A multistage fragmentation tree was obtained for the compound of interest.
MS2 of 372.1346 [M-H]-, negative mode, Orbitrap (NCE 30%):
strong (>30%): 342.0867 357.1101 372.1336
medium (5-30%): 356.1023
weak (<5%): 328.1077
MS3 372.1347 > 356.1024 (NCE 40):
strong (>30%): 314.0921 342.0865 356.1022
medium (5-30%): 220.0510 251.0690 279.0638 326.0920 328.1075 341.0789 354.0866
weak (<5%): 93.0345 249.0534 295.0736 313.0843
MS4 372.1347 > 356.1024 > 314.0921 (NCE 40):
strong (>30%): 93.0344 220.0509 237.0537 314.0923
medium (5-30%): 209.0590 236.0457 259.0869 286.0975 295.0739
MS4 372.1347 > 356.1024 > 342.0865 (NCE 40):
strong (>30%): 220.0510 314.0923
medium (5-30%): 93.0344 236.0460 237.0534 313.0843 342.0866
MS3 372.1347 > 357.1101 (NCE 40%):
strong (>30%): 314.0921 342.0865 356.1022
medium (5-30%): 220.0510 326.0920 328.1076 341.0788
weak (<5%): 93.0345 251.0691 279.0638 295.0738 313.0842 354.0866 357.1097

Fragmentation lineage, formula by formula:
C22H18N3O3- -(CH4)-> C21H14N3O3- -(C2H2O)-> C19H12N3O2-
C22H18N3O3- -(CH4)-> C21H14N3O3- -(CH2)-> C20H12N3O3-
C22H18N3O3- -(CH3)-> C21H15N3O3-
FORMULA: C22H19N3O3
SMILES: O(C)c1cc2ncnc(Nc3ccc(Oc4ccccc4)cc3)c2cc1OC
